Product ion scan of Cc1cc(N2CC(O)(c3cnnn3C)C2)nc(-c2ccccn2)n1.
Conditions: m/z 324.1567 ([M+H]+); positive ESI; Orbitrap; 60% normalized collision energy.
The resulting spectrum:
66.0338 13
82.0650 12
96.0443 18
105.0447 100
106.0651 13
110.0600 13
129.0447 32
131.0604 12
133.0761 12
158.0712 15
170.0714 76
172.0870 13
185.0949 14
199.0979 33
210.1027 18
213.1137 14
